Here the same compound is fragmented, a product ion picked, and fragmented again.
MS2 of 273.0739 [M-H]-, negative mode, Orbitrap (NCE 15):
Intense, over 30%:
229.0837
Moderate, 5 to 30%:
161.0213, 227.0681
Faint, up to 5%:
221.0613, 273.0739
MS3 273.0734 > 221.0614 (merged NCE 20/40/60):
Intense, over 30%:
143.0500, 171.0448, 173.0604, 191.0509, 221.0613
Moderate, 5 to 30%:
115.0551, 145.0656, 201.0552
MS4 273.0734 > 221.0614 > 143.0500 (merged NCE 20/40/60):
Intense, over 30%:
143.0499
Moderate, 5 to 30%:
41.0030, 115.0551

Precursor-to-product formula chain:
C13H12F3O3- -(CH2F2)-> C12H10FO3- -(C2H3FO2)-> C10H7O-
FORMULA: C13H13F3O3
SMILES: O=C(O)C1(c2cccc(C(F)(F)F)c2)CCOCC1
